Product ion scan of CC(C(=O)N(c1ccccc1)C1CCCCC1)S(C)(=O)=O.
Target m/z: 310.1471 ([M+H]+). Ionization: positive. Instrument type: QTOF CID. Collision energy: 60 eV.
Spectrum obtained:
w, 0-5% | 106.066 [C7H8N+]
m, 5-30% | 148.076 [C9H10NO+], 78.985 [CH3O2S+], 93.058 [C6H7N+], 120.081 [C8H10N+], 105.071, 91.055, 62.990 [CH3OS+], 92.050 [C6H6N+], 104.063 [C8H8+], 103.042 [C7H5N+], 103.054 [C8H7+]
s, 30-100% | 94.065 [C6H8N+], 130.066 [C9H8N+], 77.038 [C6H5+], 120.045 [C7H6NO+]
